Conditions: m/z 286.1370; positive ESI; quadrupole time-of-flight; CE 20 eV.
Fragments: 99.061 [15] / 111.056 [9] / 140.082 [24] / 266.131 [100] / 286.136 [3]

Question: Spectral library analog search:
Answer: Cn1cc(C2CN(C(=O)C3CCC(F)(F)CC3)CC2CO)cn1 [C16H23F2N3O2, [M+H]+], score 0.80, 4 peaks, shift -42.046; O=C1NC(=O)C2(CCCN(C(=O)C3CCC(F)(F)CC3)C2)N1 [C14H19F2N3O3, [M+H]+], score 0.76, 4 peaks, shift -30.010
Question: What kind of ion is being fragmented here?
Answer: [M+H]+
Question: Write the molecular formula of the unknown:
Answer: C13H17F2N3O2
Question: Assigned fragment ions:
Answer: 266.131 C13H17FN3O2+; 140.082 C6H10N3O+; 111.056 C5H7N2O+; 99.061 C6H8F+
Question: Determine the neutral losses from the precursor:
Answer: FH (hydrogen fluoride) to 266.131
Question: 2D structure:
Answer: C(=O)(C1CCCC(F)(F)C1)N1CC(c2nc(C)no2)C1
